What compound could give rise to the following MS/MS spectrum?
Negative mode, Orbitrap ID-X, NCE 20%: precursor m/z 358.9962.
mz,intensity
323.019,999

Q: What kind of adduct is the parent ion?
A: [M+Cl]-
Q: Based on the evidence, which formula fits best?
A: C10H16N2O4S3
Q: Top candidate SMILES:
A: CCNC1CC(C)S(=O)(=O)c2sc(S(N)(=O)=O)cc21
Q: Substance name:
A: dorzolamide
